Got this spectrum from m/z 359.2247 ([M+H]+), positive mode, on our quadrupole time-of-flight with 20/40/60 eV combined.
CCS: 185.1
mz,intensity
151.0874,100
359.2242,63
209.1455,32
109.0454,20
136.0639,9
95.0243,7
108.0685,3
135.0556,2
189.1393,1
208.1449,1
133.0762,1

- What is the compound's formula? C20H27FN4O
- Structure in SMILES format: c1(CN2CCCN(C(=O)c3c[nH]nc3C(C)(C)C)CC2)ccc(F)cc1
